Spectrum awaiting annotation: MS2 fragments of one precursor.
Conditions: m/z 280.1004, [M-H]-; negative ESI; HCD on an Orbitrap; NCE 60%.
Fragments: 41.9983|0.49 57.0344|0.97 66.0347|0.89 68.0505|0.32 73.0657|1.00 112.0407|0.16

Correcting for [M-H]-, the parent compound comes out at 280.1004 + 1.0073 = 281.1077 Da.
Accurate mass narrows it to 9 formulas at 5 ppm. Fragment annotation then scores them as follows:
C8H20N5O2PS +0.5 ppm, 100%
C11H17F2NO5 +0.7 ppm, 100%
C7H16FN7O2S +2.3 ppm, 100%
C14H19NO3S -3.2 ppm, 100%
C14H16FNO4 +4.8 ppm, 100%
Coverage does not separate C11H17F2NO5 from C14H19NO3S; the formula is C11H17F2NO5 (+0.7 ppm, RDBE 3).
With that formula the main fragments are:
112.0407 C5H6NO2-, loss of C6H10F2O3
73.0657 C4H9O-, loss of C7H7F2NO4
68.0505 C4H6N-, loss of C7H10F2O5
66.0347 C4H4N-, loss of C7H12F2O5
57.0344 C3H5O-, loss of C8H11F2NO4
41.9983 CNO-, loss of C10H16F2O4; cyanate
For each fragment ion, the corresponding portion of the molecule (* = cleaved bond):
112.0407 *C1CC(C(=O)O)N(*)C1
73.0657 *OC(C)(C)C
Hence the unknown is CC(C)(C)OC(=O)N1CC(OC(F)F)CC1C(=O)O, corresponding to C11H17F2NO5.
